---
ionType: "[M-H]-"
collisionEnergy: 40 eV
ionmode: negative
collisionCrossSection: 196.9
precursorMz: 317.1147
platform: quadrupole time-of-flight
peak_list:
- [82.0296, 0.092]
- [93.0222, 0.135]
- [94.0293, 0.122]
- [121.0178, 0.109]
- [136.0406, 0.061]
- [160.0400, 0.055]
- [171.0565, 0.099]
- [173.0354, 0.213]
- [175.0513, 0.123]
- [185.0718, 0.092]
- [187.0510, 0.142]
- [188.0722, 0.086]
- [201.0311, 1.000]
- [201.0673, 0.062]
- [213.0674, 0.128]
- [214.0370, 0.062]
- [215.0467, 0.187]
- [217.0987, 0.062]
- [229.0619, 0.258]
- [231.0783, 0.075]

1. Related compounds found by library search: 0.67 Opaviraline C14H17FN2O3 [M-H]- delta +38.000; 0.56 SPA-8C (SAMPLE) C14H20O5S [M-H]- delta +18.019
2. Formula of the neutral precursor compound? C16H18N2O5
3. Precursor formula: C16H17N2O5-
4. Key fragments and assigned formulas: 229.0619 C12H9N2O3-, 215.0467 C11H7N2O3-, 93.0222 C5H3NO-
5. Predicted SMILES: Cc1oc(CNC(=O)c2ccc(OC(C)C)nc2)cc1C(=O)O
